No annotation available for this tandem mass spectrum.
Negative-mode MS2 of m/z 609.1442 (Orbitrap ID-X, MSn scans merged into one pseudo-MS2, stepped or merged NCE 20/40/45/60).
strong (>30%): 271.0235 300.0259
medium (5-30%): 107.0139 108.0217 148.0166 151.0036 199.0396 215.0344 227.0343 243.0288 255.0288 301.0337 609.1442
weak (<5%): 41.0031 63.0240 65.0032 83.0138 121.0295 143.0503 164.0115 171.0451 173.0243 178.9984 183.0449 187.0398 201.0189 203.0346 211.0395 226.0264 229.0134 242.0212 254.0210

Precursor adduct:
[M-H]-
What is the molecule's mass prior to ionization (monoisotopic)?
610.1534
Q: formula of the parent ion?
C27H29O16-
Annotated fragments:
301.0337 C15H9O7-; 300.0259 C15H8O7-; 271.0235 C14H7O6-; 255.0288 C14H7O5-; 151.0036 C7H3O4-
Q: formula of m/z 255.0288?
C14H7O5-
Q: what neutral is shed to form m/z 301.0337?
C12H20O9
Any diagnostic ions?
151.0036 = flavonoid A-ring RDA ion (1,3A-)
Neutral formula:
C27H30O16
Rings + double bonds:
13
What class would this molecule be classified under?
Flavonoids / Flavonoid glycosides
Pathway, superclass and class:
Shikimates and Phenylpropanoids / Flavonoids
Structural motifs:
phenol; alcohol; glycoside; benzene ring
Output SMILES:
CC1OC(OCC2OC(Oc3c(-c4ccc(O)c(O)c4)oc4cc(O)cc(O)c4c3=O)C(O)C(O)C2O)C(O)C(O)C1O
